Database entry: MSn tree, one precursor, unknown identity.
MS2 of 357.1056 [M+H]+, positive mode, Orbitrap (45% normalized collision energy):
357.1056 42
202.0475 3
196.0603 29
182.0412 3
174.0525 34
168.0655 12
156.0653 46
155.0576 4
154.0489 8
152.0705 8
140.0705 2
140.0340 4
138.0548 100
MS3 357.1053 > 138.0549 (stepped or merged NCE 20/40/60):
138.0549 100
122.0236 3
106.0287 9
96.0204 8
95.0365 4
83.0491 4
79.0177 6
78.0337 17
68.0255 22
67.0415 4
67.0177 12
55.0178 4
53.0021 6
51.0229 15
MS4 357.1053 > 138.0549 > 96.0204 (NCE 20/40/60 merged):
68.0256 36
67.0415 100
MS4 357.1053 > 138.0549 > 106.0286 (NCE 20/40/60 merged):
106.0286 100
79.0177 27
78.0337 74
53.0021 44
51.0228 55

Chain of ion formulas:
C16H16F3N2O4+ -(C9H8F3NO2)-> C7H8NO2+ -(C2H4N)-> C5H4O2+
C16H16F3N2O4+ -(C9H8F3NO2)-> C7H8NO2+ -(CH4O)-> C6H4NO+
Question: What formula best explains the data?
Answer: C16H15F3N2O4
Question: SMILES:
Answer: FC(F)(F)c1cccc(NC(=O)Cn2cc(OC)c(=O)cc2CO)c1
